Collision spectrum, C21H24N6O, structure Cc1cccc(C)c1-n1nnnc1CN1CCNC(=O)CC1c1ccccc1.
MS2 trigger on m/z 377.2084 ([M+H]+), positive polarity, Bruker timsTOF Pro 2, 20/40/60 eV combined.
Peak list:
No.,MZ,Rel. Int.,label
1,77.0395,5,C6H5+
2,99.0561,17,C4H7N2O+
3,103.0549,45,C8H7+
4,130.0658,2,C9H8N+
5,131.0498,100,C9H7O+
6,159.0924,4,C10H11N2+
7,161.1080,5,C10H13N2+
8,174.0920,87,C11H12NO+
9,185.1082,3,C12H13N2+
10,203.1187,57,C12H15N2O+
